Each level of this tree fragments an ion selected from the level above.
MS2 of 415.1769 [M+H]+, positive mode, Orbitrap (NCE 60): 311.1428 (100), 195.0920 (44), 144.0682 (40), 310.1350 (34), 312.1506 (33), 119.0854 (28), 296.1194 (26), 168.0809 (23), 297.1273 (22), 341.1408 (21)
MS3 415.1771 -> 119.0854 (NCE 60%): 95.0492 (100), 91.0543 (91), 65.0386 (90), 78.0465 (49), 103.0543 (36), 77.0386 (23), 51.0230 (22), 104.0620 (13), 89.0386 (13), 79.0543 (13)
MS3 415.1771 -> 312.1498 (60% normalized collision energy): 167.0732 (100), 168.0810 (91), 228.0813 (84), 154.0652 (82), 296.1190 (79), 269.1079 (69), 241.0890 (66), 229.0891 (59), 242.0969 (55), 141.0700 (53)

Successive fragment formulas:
C24H23N4O3+ -(C3H5NO3)-> C21H18N3+
Formula	C24H22N4O3
Smiles	C(N)(=O)c1ccc(-n2c(CCC(=O)O)ccc2-c2ccc(-n3ccnc3)cc2)c(C)c1
